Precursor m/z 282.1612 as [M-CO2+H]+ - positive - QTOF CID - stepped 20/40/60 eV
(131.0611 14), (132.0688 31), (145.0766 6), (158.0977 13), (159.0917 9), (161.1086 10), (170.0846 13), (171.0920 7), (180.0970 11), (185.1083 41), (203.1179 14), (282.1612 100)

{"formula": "C18H19N3O3", "fragments": "203.1179 C12H15N2O+; 185.1083 C12H13N2+; 158.0977 C11H12N+; 132.0688 C8H8N2+; 131.0611 C8H7N2+", "smiles": "O=C1OCCN1c1cccc2c1CCN(c1ccncc1CO)C2"}
